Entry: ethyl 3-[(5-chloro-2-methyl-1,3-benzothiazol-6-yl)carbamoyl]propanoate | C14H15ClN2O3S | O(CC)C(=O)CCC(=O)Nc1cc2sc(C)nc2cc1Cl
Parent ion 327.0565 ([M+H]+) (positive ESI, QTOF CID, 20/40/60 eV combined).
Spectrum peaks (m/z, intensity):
327.058[100] C14H16ClN2O3S+,164.041[35] C8H8N2S+,199.010[35] C8H8ClN2S+,263.049[18] C12H11N2O3S+,299.026[16] C12H12ClN2O3S+,281.016[12] C12H10ClN2O2S+,217.044[11] C11H9N2OS+,245.039[8] C12H9N2O2S+,291.081[8] C14H15N2O3S+,203.028[8] C10H7N2OS+,163.033[8] C8H7N2S+,224.989[5] C9H6ClN2OS+,204.035[5] C10H8N2OS+,101.024[5] C4H5O3+,198.001[5] C11H4NOS+,196.994[4] C8H6ClN2S+,199.994[4],157.983[4],181.044[4]
